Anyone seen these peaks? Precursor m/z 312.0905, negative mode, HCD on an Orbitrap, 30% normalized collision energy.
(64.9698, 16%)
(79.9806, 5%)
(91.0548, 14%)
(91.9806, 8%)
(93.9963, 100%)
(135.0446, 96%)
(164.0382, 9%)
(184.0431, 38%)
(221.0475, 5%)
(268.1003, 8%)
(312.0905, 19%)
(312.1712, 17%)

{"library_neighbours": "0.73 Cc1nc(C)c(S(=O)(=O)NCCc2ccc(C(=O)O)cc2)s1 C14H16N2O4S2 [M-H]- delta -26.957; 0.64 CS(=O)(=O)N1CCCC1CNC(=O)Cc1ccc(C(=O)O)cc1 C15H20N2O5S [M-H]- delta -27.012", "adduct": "[M-H]-", "neutral_mass": "313.0984", "candidate_formulas": "C9H20ClN5O3S (+0.8 ppm), C11H17F2NO7 (+1.5 ppm), C14H19NO5S (-2.0 ppm), C18H11N5O (+4.5 ppm); 20 CHNOPSFCl formulas within 5 ppm", "formula": "C14H19NO5S", "smiles": "O=C(O)c1ccc(CCNS(=O)(=O)CC2CCCO2)cc1"}
